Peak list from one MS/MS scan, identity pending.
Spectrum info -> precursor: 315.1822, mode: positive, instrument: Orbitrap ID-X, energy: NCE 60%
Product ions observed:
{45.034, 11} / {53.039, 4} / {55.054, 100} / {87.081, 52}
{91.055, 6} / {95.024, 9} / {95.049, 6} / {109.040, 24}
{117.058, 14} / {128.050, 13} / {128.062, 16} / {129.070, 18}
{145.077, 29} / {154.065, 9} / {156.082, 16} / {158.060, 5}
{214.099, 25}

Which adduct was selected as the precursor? [M+H]+
Deduce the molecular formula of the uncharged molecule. C17H22N4O2
Proposed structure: COCC(C)(C)C(=O)N1CCc2c(nnn2-c2ccccc2)C1
